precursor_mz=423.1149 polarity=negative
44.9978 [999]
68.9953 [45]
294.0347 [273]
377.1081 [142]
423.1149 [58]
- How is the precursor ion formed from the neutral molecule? [M+HCOO]-
- Monoisotopic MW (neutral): 378.1167
- Formula: C17H16F6N2O
- What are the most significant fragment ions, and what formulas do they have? 377.1081 C17H15F6N2O-, 68.9953 CF3-
- Anyone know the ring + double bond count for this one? 8
- Which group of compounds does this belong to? Quinolines and derivatives / 4-quinolinemethanols
- Record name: mefloquine
- Canonical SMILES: OC(c1cc(C(F)(F)F)nc2c(C(F)(F)F)cccc12)C1CCCCN1
- Which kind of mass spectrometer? Orbitrap ID-X
- Collision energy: merged NCE 15/20/60
